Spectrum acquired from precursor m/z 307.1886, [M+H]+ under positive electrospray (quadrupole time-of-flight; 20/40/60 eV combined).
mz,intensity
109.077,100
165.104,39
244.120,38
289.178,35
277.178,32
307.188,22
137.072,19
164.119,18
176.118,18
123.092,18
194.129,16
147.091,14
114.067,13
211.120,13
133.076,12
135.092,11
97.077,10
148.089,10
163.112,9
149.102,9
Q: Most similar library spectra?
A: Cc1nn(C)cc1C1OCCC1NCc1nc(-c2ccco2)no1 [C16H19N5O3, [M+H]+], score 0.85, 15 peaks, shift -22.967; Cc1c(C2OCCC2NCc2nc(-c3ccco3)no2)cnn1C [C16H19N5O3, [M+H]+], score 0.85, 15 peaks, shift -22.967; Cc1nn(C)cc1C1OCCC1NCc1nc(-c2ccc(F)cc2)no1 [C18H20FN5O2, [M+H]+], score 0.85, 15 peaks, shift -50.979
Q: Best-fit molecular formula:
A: C14H22N6O2
Q: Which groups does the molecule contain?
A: secondary amine; pyrazole
Q: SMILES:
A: C1(c2cn(C)nc2C)OCCC1NCc1nc(N(C)C)no1
